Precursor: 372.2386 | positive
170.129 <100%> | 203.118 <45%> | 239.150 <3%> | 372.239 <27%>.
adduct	[M+H]+
candidate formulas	C16H34FNO7 (-1.6 ppm), C20H29N5O2 (-2.2 ppm), C13H34FN7S2 (+3.3 ppm); 17 CHNOPSFCl formulas within 5 ppm
formula	C20H29N5O2
precursor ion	C20H30N5O2+
smiles	C1Cc2ccccc2CN1CCNC(=O)N1CCC(N2CCNC2=O)CC1
instrument	Orbitrap ID-X
collision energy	NCE 20
